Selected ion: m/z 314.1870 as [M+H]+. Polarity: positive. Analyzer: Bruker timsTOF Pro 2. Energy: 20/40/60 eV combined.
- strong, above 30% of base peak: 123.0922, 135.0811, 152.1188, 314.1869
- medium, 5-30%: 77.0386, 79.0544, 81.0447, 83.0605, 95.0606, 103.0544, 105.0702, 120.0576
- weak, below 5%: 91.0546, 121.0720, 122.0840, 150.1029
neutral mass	313.1790
candidate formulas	C11H23N9S (0.0 ppm), C13H26F3N3S (-0.7 ppm), C18H23N3O2 (+2.2 ppm), C12H25F2N3O4 (-5.1 ppm); 25 CHNOPSFCl formulas within 10 ppm
formula	C18H23N3O2
groups	amide, methoxy, benzene ring, pyrazole
smiles	COc1cccc(C(C)C(=O)N2Cc3cn[nH]c3C(C)(C)C2)c1
name	1-{7,7-dimethyl-1H,4H,5H,6H,7H-pyrazolo[4,3-c]pyridin-5-yl}-2-(3-methoxyphenyl)propan-1-one
